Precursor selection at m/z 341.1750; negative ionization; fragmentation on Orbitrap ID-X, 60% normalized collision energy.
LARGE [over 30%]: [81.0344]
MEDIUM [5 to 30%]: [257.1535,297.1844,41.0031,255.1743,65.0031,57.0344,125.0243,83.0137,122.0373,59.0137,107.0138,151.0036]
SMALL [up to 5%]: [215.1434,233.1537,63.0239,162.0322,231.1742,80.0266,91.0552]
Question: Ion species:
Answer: [M-H]-
Question: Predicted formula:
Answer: C21H26O4
Question: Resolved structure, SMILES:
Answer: c1(C(=O)CCCCCCCCc2ccccc2)c(O)cc(O)cc1O
Question: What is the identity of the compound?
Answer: 9-phenyl-1-(2,4,6-trihydroxyphenyl)nonan-1-one
